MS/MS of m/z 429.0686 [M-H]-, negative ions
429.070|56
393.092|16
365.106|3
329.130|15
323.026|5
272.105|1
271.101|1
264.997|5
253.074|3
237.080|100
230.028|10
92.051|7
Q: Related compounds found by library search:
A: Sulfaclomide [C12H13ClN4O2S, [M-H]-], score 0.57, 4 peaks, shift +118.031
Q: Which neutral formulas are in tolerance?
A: C21H19ClN2O4S (+1.1 ppm), C11H25ClFN2O8PS (+3.9 ppm), C14H20ClFN2O10 (-7.4 ppm); 320 CHNOPSFCl formulas within 10 ppm
Q: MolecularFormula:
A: C21H19ClN2O4S
Q: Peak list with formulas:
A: 393.092 C21H17N2O4S-, 323.026 C14H12ClN2O3S-, 230.028 C12H8NO2S-, 92.051 C6H6N-
Q: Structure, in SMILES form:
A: CN(Cc1cccc(O)c1)C(=O)c1cc(S(=O)(=O)Nc2ccccc2)ccc1Cl
Q: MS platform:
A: Bruker timsTOF Pro 2
Q: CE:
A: 40 eV
Q: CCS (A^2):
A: 192.1
